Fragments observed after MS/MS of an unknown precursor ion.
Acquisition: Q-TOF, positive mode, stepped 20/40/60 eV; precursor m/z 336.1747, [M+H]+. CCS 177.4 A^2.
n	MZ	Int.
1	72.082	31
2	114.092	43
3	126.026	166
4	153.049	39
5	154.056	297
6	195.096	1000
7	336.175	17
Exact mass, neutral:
335.1667
Which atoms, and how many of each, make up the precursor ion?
C17H26N3O2S+
What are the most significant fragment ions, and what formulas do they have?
195.096 C10H15N2S+, 154.056 C7H10N2S+, 153.049 C7H9N2S+, 114.092 C6H12NO+, 72.082 C4H10N+
Annotate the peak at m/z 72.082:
C4H10N+
Which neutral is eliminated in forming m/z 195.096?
C7H11NO2
Diagnostic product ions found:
72.082 = valine immonium
Give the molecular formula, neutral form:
C17H25N3O2S
RDBE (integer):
7
Substructure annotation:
amide, thiazole
Can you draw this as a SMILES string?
C=CCN(C(=O)C(NC(C)=O)C(C)C)c1nc2c(s1)CCCC2
Q: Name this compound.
2-acetamido-3-methyl-N-(prop-2-en-1-yl)-N-(4,5,6,7-tetrahydro-1,3-benzothiazol-2-yl)butanamide
